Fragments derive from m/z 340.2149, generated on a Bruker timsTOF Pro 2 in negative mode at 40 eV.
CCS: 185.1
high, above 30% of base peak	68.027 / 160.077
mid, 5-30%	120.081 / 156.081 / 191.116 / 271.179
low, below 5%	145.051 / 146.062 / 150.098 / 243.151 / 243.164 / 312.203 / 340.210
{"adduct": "[M-H]-", "formula": "C19H27N5O", "rdbe": "9", "smiles": "Cc1cccc(C)c1NC(=O)C(C)N1CCC(Cn2ccnn2)CC1"}
